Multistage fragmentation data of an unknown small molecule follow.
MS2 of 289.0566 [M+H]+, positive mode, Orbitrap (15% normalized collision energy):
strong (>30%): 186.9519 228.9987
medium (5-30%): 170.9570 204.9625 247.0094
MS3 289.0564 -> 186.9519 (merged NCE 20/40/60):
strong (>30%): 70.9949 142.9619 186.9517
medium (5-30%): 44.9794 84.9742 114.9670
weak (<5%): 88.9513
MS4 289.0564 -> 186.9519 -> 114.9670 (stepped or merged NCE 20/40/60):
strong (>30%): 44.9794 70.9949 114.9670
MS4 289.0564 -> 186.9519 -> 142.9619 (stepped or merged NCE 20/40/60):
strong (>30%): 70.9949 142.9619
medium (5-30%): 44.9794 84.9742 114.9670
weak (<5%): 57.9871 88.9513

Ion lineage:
C12H17O4S2+ -(C6H14O)-> C6H3O3S2+ -(C2O3)-> C4H3S2+
C12H17O4S2+ -(C6H14O)-> C6H3O3S2+ -(CO2)-> C5H3OS2+
Chemical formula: C12H16O4S2. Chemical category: Dicarboxylic acids and derivatives. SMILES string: CC(C)OC(=O)C(C(=O)OC(C)C)=C1SC=CS1. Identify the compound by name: malotilate.
